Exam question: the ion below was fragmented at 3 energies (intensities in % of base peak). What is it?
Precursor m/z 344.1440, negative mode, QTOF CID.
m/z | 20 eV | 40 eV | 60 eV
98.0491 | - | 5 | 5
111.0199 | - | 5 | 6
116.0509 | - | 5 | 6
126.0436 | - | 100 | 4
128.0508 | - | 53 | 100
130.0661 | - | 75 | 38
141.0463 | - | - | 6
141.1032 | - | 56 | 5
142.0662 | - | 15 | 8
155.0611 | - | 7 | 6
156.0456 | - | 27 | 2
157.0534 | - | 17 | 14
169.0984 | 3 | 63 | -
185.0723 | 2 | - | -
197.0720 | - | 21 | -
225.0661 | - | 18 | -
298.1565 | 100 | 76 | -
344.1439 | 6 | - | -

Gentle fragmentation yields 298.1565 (C17H20N3O2-) as the main ion, while stronger fragmentation makes 128.0508 (C9H6N-) the main ion.
Q: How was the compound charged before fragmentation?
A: [M-H]-
Q: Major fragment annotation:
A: 298.1565 C17H20N3O2-, 225.0661 C13H9N2O2-, 197.0720 C12H9N2O-, 169.0984 C8H13N2O2-, 157.0534 C10H7NO-, 156.0456 C10H6NO-, 142.0662 C10H8N-, 141.1032 C7H13N2O-
Q: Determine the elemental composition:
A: C18H23N3O2S
Q: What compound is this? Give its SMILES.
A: CC(C)N(C)C(=O)C1CSCN1C(=O)Cc1c[nH]c2ccccc12
Q: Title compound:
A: 3-[2-(1H-indol-3-yl)acetyl]-N-methyl-N-(propan-2-yl)-1,3-thiazolidine-4-carboxamide
